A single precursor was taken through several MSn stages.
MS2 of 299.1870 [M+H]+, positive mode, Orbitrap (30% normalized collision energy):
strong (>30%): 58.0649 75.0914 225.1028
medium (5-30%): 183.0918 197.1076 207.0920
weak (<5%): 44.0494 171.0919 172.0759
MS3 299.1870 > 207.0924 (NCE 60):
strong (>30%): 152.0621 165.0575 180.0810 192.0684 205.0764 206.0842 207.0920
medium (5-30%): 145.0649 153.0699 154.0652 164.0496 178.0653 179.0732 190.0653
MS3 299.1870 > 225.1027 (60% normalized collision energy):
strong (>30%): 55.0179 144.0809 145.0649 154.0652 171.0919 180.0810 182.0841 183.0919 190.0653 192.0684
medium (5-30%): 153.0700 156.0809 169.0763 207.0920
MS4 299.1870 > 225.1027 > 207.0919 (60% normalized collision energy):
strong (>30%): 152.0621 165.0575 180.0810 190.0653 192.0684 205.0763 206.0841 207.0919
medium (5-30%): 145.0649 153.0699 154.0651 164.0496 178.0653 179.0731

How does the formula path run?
C17H23N4O+ -(C3H12N2O)-> C14H11N2+
C17H23N4O+ -(C3H10N2)-> C14H13N2O+ -(H2O)-> C14H11N2+
FORMULA: C17H22N4O
CLASS: Pyrroles / Substituted pyrroles
SMILES: C=CC(=O)Nc1cccc(-c2c[nH]cc2CN(C)CCN)c1
